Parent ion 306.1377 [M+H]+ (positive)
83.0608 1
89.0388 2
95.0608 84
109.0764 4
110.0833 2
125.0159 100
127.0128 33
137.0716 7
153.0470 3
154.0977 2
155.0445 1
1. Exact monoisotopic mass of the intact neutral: 305.1295
2. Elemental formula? C16H20ClN3O
3. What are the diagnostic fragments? 125.0159 = chlorobenzyl
4. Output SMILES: CC(Cc1ccccc1Cl)NC(=O)CCc1cnn(C)c1
5. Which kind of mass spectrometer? Bruker timsTOF Pro 2
6. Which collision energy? 40 eV
7. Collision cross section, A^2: 169.3
